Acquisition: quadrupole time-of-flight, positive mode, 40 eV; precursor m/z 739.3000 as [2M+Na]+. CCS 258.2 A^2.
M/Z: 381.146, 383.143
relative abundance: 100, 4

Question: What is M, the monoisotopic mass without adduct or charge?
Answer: 358.1562
Question: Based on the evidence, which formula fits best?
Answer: C16H26N2O5S
